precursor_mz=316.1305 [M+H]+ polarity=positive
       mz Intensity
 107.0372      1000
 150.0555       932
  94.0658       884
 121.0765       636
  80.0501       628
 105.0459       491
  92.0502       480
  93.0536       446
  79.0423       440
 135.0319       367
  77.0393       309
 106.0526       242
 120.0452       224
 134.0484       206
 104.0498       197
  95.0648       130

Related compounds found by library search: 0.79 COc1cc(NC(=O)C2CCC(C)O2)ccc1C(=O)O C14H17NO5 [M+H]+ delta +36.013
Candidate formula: C16H17N3O4
Which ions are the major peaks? 150.0555 C8H8NO2+; 121.0765 C7H9N2+; 107.0372 C6H5NO+; 94.0658 C6H8N+; 80.0501 C5H6N+
Telltale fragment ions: 77.0393 = phenyl
How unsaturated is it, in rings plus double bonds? 10
Which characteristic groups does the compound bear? carboxylic acid; amide; methoxy; benzene ring; pyrazole
Identify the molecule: 2-methoxy-4-[2-(1-methyl-1H-pyrazol-4-yl)cyclopropaneamido]benzoic acid
Annotated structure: COc1cc(NC(=O)C2CC2c2cnn(C)c2)ccc1C(=O)O
MS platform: Bruker timsTOF Pro 2
CE: 60 eV
